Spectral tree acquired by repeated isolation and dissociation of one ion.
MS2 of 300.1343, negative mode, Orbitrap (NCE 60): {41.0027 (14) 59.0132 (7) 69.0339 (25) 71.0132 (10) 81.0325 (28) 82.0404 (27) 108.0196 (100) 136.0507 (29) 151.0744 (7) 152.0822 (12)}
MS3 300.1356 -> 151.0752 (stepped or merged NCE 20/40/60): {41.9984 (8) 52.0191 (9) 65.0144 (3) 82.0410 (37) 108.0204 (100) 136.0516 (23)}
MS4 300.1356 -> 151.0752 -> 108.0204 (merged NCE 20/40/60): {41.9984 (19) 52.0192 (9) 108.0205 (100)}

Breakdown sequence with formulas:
C16H18N3O3- -(C9H9O2)-> C7H9N3O- -(C3H7)-> C4H2N3O-
Adduct	[M-H]-
Formula	C16H19N3O3
Smiles	Cc1ccccc1Cn1ccc(NC(=O)CCCC(=O)O)n1
